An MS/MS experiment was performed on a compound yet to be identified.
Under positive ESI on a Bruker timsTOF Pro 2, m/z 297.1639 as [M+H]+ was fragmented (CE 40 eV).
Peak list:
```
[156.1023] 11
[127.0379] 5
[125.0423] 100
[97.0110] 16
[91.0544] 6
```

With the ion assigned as [M+H]+, the free molecule has mass 297.1639 - 1.0073 = 296.1566.
Candidates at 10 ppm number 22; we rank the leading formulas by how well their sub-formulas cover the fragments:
C15H24N2O2S +2.6 ppm, 96%
C12H22F2N2O4 +6.3 ppm, 92%
C8H21FN8OS +7.8 ppm, 92%
Fragment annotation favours C15H24N2O2S, with a +2.6 ppm error and RDBE of 5.
Identify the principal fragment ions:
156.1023 C8H14NO2+, loss of C7H11NS
125.0423 C7H9S+, loss of C8H16N2O2
97.0110 C5H5S+, loss of C10H20N2O2
Q: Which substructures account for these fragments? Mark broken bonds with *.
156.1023 *CC1CCC(C(=O)N(C)C)O1
125.0423 *C(C)c1ccc(C)s1
97.0110 *c1ccc(C)s1
Record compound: N,N-dimethyl-5-({[1-(5-methylthiophen-2-yl)ethyl]amino}methyl)oxolane-2-carboxamide [C15H24N2O2S] c1cc(C)sc1C(C)NCC1CCC(C(=O)N(C)C)O1
